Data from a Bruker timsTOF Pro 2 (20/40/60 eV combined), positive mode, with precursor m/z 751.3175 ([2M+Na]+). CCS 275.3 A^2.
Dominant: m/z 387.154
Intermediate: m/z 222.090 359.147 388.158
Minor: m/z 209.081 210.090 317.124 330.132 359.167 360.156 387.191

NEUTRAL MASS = 364.1648
FORMULA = C19H20N6O2
SMILES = Cc1ccc(OCc2cccc(C(=O)N3CCCC3c3nnn[nH]3)c2)cn1
NAME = 2-methyl-5-({3-[(2S)-2-(1H-1,2,3,4-tetrazol-5-yl)pyrrolidine-1-carbonyl]phenyl}methoxy)pyridine
